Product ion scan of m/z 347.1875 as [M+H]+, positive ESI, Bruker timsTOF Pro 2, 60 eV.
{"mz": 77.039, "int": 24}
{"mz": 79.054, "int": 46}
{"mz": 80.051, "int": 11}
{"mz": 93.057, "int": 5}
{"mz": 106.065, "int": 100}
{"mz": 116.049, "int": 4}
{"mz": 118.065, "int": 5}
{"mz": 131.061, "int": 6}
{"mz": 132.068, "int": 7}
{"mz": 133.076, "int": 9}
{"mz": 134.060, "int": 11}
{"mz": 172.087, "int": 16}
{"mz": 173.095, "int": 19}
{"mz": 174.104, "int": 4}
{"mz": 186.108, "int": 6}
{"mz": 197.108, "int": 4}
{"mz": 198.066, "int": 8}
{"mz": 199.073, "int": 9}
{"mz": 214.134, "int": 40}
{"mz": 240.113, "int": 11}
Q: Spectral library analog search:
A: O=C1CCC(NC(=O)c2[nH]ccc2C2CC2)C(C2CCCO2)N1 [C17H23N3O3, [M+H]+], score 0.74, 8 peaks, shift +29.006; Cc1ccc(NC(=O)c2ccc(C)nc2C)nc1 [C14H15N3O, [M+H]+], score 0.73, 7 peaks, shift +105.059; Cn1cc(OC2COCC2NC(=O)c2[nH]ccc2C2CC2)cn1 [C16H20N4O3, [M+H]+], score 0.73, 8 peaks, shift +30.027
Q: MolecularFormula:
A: C21H22N4O
Q: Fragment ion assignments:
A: 214.134 C13H16N3+, 172.087 C10H10N3+, 106.065 C7H8N+, 79.054 C6H7+, 77.039 C6H5+
Q: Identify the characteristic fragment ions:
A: 77.039 = phenyl
Q: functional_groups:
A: amide, benzene ring, imidazole
Q: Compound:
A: 2-cyclopropyl-N-(3-{5H,6H,7H,8H-imidazo[1,2-a]pyridin-2-yl}phenyl)-1H-pyrrole-3-carboxamide
Q: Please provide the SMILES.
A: O=C(Nc1cccc(-c2cn3c(n2)CCCC3)c1)c1cc[nH]c1C1CC1
